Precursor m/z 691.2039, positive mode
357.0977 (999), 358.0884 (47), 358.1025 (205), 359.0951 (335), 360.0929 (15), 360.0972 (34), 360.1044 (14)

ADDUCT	[2M+Na]+
FORMULA	C17H19ClN2O3
INSTRUMENT	Bruker timsTOF Pro 2
COLLISION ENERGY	20/40/60 eV combined
CCS	248.3
